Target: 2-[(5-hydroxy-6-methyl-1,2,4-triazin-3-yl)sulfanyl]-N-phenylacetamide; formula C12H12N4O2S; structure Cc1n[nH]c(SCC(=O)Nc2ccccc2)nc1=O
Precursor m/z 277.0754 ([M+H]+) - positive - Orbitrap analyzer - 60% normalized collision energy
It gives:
strong (>30%): 69.044 42.034 [C2H4N+]
medium (5-30%): 156.023 [C5H6N3OS+] 132.044 [C8H6NO+] 128.028 [C4H6N3S+] 106.065 [C7H8N+] 99.001 95.049 94.065 [C6H8N+] 79.054 [C6H7+] 71.990 [C2H2NS+]
weak (<5%): 184.018 [C6H6N3O2S+]
